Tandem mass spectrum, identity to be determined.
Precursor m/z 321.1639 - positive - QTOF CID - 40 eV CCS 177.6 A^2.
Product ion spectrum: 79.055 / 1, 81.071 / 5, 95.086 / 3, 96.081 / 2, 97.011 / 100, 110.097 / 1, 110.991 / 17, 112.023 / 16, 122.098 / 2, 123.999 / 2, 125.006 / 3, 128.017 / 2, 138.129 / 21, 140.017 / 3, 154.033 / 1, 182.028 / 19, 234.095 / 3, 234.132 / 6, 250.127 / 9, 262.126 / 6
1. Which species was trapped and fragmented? [M+H]+
2. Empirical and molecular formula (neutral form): C17H24N2O2S
3. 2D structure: C(NC(C)=O)c1ccc(C(=O)N2CCC(C)C3(CCC3)C2)s1
